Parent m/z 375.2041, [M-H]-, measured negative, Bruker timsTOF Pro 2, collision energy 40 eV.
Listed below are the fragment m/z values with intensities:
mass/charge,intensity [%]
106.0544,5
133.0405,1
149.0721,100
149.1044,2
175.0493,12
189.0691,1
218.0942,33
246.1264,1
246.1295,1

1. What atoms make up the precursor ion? C19H27N4O4-
2. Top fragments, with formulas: 218.0942 C11H12N3O2-; 175.0493 C9H7N2O2-; 149.0721 C8H9N2O-; 106.0544 C6H6N2-
3. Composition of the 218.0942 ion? C11H12N3O2-
4. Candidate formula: C19H28N4O4
5. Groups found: amide, tertiary amine, benzene ring, morpholine
6. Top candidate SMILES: CC(=O)Nc1ccc(NC(=O)CN(CC)CC(=O)N2CCOC(C)C2)cc1
